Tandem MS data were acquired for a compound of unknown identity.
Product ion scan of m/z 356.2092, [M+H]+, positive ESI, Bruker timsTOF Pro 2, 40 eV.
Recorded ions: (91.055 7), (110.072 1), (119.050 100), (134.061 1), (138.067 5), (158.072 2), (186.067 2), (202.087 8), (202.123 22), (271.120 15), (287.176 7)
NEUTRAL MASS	355.2008
PRECURSOR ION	C19H26N5O2+
FRAGMENTS	271.120 C14H15N4O2+, 202.123 C13H16NO+, 202.087 C12H12NO2+, 119.050 C8H7O+, 91.055 C7H7+
NEUTRAL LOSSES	C5H11N (piperidine) to 271.120
DIAGNOSTIC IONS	91.055 = benzyl/tropylium
FORMULA	C19H25N5O2
RDBE	10
GROUPS	amide, benzene ring, piperidine
SMILES	O=C(CCCn1cncn1)NCc1cccc(C(=O)N2CCCCC2)c1
